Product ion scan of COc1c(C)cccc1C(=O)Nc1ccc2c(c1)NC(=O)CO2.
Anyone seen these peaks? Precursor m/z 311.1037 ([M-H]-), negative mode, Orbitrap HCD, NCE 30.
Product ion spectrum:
161.0346 | 8
189.0291 | 65
267.0755 | 10
269.0913 | 100
283.1064 | 9
295.0706 | 10
311.1016 | 49
